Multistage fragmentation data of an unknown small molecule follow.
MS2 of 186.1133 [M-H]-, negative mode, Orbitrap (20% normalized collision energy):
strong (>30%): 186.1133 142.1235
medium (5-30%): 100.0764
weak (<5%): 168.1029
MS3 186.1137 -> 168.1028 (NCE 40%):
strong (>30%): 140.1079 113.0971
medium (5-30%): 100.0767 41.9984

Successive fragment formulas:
C9H16NO3- -(H2O)-> C9H14NO2-
formula	C9H17NO3
class	Amino acids, peptides, and analogues
smiles	C(=O)(O)CCCNC(=O)C(C)(C)C
name	Pivagabine
